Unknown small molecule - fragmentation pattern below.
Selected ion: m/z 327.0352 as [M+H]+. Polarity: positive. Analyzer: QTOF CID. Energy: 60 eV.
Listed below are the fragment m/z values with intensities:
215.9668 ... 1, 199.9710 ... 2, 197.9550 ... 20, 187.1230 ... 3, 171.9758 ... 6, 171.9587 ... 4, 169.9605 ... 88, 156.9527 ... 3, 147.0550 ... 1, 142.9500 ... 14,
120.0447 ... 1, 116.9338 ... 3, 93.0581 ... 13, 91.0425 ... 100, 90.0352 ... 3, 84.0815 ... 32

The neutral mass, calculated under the [M+H]+ assumption, is 327.0352 - 1.0073 = 326.0279 Da.
Allowing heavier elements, C13H15BrN2O3 fits at +4.0 ppm (RDBE 7).
Explained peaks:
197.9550 C7H5BrNO+, loss of C6H11NO2
171.9758 C6H7BrN+, loss of C7H9NO3
169.9605 C6H5BrN+, loss of C7H11NO3
93.0581 C6H7N+, loss of C7H9BrNO3
91.0425 C6H5N+, loss of C7H11BrNO3
90.0352 C6H4N+, loss of C7H12BrNO3
84.0815 C5H10N+, loss of C8H6BrNO3; tetrahydropyridinium (piperidine type)
Thus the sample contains (2R)-1-(5-bromo-4-methylpyridine-3-carbonyl)piperidine-2-carboxylic acid (C13H15BrN2O3), drawn as Cc1c(Br)cncc1C(=O)N1CCCCC1C(=O)O.
